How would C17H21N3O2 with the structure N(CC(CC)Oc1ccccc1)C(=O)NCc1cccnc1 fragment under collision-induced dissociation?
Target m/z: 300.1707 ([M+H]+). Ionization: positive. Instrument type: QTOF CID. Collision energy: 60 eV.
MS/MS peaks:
m/z, интенсивность, отнесение
65.038, 3, C5H5+
79.041, 9, C5H5N+
80.050, 17, C5H6N+
92.050, 28, C6H6N+
93.058, 98, C6H7N+
107.061, 52, C6H7N2+
109.076, 5, C6H9N2+
117.046, 2, C7H5N2+
121.040, 8, 
135.056, 100, C7H7N2O+
150.067, 5, C7H8N3O+
